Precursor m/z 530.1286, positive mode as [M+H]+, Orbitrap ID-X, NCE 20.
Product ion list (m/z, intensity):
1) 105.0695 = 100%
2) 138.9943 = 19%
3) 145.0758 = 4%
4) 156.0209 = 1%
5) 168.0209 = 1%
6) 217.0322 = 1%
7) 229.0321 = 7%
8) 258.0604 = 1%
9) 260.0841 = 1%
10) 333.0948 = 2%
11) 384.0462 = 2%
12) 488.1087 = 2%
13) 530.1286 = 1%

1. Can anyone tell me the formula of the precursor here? C29H25ClN3O3S+
2. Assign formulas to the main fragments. 229.0321 C13H9O2S+; 138.9943 C7H4ClO+; 105.0695 C8H9+
3. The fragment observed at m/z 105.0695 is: C8H9+
4. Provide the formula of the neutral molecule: C29H24ClN3O3S
5. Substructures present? amide, nitrile, sulfonamide, benzene ring, aryl chloride
6. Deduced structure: Cc1ccc(CN(Cc2ccc(-c3ccccc3S(=O)(=O)NC#N)cc2)C(=O)c2ccccc2Cl)cc1
